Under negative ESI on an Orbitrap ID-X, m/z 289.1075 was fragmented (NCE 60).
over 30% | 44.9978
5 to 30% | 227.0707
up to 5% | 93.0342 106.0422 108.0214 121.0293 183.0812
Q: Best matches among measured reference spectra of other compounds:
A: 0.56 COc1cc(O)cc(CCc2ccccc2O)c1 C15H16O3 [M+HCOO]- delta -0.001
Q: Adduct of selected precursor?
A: [M+HCOO]-
Q: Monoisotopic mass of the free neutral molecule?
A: 244.1099
Q: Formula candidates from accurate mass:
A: C10H17ClN4O (+0.9 ppm), C15H16O3 (-2.7 ppm), C8H13FN6O2 (+3.7 ppm), C7H18ClFN4O2 (-3.8 ppm); 8 CHNOPSFCl formulas within 5 ppm
Q: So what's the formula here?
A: C15H16O3
Q: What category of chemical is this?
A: Stilbenes
Q: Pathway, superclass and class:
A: Shikimates and Phenylpropanoids / Stilbenoids / Monomeric stilbenes
Q: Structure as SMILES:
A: COc1cc(O)cc(CCc2cccc(O)c2)c1
Q: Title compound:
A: batatasin III
Q: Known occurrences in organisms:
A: Dendrobium amoenum, Bulbophyllum guttulatum, Bulbophyllum fuscopurpureum, Dioscorea alata, among others
